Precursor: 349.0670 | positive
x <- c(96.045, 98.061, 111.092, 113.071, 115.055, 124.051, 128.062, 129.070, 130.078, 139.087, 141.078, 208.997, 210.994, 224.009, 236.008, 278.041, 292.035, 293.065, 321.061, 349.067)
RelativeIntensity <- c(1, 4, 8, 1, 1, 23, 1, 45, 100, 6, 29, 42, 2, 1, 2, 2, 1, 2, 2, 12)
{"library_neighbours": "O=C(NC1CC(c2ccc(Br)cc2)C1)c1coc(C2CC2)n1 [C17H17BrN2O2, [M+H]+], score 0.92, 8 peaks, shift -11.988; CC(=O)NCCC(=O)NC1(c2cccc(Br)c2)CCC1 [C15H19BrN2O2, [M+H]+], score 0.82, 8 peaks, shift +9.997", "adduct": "[M+H]+", "formula": "C15H17BrN4O", "fragments": "208.997 C10H10Br+, 141.078 C5H9N4O+, 130.078 C10H10+, 129.070 C10H9+, 124.051 C5H6N3O+, 98.061 C5H8NO+", "smiles": "Cc1c(C(=O)NC2CC(c3ccc(Br)cc3)C2)nnn1C", "name": "1,5-dimethyl-N-[(1r,3r)-3-(4-bromophenyl)cyclobutyl]-1H-1,2,3-triazole-4-carboxamide", "instrument": "Bruker timsTOF Pro 2", "collision_energy": "20 eV", "ccs": "185.4"}
